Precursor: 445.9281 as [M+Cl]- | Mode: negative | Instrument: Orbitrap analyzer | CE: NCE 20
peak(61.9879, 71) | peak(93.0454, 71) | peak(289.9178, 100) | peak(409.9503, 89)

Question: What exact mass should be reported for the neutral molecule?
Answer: 410.9582
Question: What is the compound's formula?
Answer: C15H15Br2N3O
Question: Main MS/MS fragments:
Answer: 409.9503 C15H14Br2N3O-, 289.9178 C9H10Br2N-, 93.0454 C5H5N2-
Question: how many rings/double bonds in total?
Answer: 9
Question: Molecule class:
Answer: Benzenoids > Benzene and substituted derivatives
Question: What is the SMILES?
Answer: CC(C)c1cc(Br)c(NC(=O)Nc2cccnc2)c(Br)c1
